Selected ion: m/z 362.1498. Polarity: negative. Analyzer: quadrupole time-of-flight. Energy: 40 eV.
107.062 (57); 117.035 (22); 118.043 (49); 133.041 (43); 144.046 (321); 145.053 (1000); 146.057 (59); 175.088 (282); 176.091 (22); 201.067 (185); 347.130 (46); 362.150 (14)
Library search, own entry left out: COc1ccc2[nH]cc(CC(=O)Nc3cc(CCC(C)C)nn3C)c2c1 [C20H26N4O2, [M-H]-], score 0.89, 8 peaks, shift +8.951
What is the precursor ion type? [M-H]-
Suggest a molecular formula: C21H21N3O3
Annotated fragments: 201.067 C11H9N2O2-, 175.088 C10H11N2O-, 145.053 C9H7NO-, 144.046 C9H6NO-, 107.062 C6H7N2-
SMILES: c1cc2[nH]cc(CC(=O)Nc3cccc(NC(=O)C4CC4)c3)c2cc1OC
